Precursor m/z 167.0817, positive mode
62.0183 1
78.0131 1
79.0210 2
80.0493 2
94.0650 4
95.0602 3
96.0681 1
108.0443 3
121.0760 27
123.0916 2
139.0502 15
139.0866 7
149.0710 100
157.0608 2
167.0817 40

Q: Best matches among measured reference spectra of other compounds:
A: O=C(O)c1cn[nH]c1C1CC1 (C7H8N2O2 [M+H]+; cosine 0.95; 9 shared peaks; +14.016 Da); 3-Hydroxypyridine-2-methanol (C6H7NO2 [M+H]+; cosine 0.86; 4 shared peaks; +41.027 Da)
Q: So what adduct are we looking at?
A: [M+H]+
Q: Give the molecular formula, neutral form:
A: C8H10N2O2
Q: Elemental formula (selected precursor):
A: C8H11N2O2+
Q: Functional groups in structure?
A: carboxylic acid; pyrazole
Q: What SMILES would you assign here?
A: Cn1cc(C(=O)O)c(C2CC2)n1
Q: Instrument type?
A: Orbitrap ID-X
Q: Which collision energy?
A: 20% (normalized)
